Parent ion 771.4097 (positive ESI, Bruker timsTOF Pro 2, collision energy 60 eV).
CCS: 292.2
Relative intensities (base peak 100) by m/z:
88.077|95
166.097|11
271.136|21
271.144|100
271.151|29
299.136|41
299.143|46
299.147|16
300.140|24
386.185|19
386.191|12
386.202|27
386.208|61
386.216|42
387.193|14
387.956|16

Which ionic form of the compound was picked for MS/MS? [2M+H]+. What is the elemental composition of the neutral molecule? C21H27N3O4. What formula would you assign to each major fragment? 386.208 C21H28N3O4+; 271.144 C16H19N2O2+; 88.077 C4H10NO+. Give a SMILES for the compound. Cc1nc(CC(C)C)oc1C(=O)Nc1ccc(CC(=O)N2CCOCC2)cc1. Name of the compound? 4-methyl-2-(2-methylpropyl)-N-{4-[2-(morpholin-4-yl)-2-oxoethyl]phenyl}-1,3-oxazole-5-carboxamide.
